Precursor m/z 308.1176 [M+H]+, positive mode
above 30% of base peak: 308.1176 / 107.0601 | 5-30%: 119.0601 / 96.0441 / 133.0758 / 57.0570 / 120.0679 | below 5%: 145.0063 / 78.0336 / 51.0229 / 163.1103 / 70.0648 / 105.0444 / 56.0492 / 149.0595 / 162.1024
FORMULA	C13H17N5O2S
PRECURSOR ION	C13H18N5O2S+
FRAGMENTS	133.0758 C8H9N2+; 119.0601 C7H7N2+; 107.0601 C6H7N2+
SMILES	CN(C1CN(c2ccccn2)C1)S(=O)(=O)c1cnn(C)c1
INSTRUMENT	Orbitrap ID-X, MSn scans merged into one pseudo-MS2
COLLISION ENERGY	stepped or merged NCE 15/20/30/40/60
